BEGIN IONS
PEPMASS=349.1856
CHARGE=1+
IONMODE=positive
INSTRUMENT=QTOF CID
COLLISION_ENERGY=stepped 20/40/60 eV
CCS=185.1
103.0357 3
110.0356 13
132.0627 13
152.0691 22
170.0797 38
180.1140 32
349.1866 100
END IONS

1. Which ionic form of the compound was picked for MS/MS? [M+H]+
2. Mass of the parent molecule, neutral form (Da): 348.1773
3. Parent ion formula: C15H24F3N4O2+
4. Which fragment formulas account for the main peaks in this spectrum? 170.0797 C6H11F3NO+, 152.0691 C6H9F3N+, 132.0627 C6H8F2N+, 103.0357 C5H5F2+
5. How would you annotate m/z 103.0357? C5H5F2+
6. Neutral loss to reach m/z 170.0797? C9H13N3O
7. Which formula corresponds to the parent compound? C15H23F3N4O2
8. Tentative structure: CC(C)CCn1ccc(NC(=O)N2CCC(O)(C(F)(F)F)CC2)n1
9. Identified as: 4-hydroxy-N-[1-(3-methylbutyl)-1H-pyrazol-3-yl]-4-(trifluoromethyl)piperidine-1-carboxamide
